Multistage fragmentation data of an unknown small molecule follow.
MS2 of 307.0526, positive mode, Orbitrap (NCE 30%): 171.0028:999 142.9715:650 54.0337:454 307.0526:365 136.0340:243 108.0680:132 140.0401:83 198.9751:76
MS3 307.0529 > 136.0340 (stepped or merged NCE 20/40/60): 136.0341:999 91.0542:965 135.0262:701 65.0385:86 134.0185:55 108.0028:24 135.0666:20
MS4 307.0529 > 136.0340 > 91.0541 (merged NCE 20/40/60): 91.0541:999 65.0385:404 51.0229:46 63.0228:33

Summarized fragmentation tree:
C12H12ClN6S+ -(C4H4ClN6)-> C8H8S+ -(CHS)-> C7H7+
Adduct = [M+H]+
Formula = C12H11ClN6S
Smiles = Clc1ccc(SCCNc2ccc3nnnn3n2)cc1
